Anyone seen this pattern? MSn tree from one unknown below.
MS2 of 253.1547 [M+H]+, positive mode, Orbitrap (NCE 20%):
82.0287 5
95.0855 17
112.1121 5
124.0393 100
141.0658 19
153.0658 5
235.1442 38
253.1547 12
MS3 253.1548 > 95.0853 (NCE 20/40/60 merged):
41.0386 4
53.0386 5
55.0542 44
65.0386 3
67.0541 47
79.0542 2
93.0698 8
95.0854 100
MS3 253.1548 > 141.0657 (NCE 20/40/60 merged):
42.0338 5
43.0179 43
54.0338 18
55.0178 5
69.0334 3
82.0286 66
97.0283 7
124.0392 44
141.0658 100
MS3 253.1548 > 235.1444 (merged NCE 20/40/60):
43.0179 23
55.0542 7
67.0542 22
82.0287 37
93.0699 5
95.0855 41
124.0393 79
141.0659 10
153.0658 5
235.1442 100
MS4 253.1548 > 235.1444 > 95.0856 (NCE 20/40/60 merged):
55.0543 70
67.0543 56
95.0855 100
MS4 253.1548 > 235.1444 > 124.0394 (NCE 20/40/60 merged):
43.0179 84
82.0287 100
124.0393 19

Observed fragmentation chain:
C13H21N2O3+ -(C6H10N2O3)-> C7H11+
C13H21N2O3+ -(C7H12O)-> C6H9N2O2+
C13H21N2O3+ -(H2O)-> C13H19N2O2+ -(C6H8N2O2)-> C7H11+
C13H21N2O3+ -(H2O)-> C13H19N2O2+ -(C7H13N)-> C6H6NO2+
{"formula": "C13H20N2O3", "smiles": "Cc1noc(C)c1C(=O)NCC1(CO)CCCC1"}
